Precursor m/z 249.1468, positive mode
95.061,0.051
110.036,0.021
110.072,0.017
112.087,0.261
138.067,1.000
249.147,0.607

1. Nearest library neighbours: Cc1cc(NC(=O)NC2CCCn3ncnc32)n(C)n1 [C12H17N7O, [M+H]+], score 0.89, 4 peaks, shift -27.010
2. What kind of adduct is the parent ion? [M+H]+
3. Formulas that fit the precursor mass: C8H17FN6O2 (-0.7 ppm), C10H21ClN4O (-3.5 ppm), C11H16N6O (+3.9 ppm); 12 CHNOPSFCl formulas within 10 ppm
4. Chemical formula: C11H16N6O
5. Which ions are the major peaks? 138.067 C6H8N3O+, 112.087 C5H10N3+, 95.061 C5H7N2+
6. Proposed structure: n1cc(NC(=O)Nc2c(C)n[nH]c2C)cn1CC
7. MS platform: Bruker timsTOF Pro 2
8. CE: 20 eV
9. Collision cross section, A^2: 165.0
